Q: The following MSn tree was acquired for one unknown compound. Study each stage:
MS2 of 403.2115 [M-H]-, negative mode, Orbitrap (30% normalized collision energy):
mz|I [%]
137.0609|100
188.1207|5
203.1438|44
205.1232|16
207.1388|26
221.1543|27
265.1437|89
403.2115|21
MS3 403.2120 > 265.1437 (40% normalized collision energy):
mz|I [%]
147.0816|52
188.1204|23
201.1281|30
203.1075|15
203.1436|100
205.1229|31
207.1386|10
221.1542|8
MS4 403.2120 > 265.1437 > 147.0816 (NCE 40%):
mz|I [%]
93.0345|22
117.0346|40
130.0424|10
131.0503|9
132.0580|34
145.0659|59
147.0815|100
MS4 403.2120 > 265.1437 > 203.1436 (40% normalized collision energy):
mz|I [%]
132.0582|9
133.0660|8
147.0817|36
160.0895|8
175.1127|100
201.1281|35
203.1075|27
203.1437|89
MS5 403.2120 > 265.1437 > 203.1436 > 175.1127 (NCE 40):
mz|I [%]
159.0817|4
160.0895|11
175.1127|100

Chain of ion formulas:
C23H31O6- -(C8H10O2)-> C15H21O4- -(C5H10O3)-> C10H11O-
C23H31O6- -(C8H10O2)-> C15H21O4- -(CH2O3)-> C14H19O- -(C2H4)-> C12H15O-
formula: C23H32O6
class: Lipids and lipid-like molecules > Fatty Acyls > Fatty acid esters
name: Ustusoic acid A
smiles: CC=CC=CC=CC(=O)OC1C=C(CO)C(O)(C(=O)O)C2(C)CCCC(C)(C)C12
